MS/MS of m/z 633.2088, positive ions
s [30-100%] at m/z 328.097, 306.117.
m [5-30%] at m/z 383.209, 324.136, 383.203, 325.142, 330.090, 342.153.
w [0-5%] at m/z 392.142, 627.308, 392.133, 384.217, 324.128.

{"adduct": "[2M+Na]+", "formula": "C16H19NO3S", "instrument": "Bruker timsTOF Pro 2", "collision_energy": "20 eV", "ccs": "244.3"}
